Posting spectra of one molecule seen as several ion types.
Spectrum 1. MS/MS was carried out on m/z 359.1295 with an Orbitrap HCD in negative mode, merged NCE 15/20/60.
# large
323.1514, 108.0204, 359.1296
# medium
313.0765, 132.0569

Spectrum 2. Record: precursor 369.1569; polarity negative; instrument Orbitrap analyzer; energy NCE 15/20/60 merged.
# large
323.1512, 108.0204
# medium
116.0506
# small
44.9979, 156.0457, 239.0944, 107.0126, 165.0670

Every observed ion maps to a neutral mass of 324.1601 from 359.1295 as [M+Cl]-, 324.1587 from 369.1569 as [M+HCOO]-.
What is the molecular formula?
C18H20N4O2
Formula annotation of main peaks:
from the [M+Cl]- precursor, 323.1514 C18H19N4O2-; 132.0569 C7H6N3-; 108.0204 C4H2N3O-
SMILES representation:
O=C(Cn1ccc2ccccc21)Nc1cnn(C2CCOCC2)c1
